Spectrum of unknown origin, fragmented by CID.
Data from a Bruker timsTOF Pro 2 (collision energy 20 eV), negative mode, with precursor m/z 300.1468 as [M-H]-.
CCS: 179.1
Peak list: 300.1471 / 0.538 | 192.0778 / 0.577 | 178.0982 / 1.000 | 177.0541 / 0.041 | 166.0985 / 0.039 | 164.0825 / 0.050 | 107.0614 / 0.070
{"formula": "C15H19N5O2", "smiles": "CCc1[nH]ncc1C(=O)N(C)CC(=O)Nc1cc(C)ccn1"}
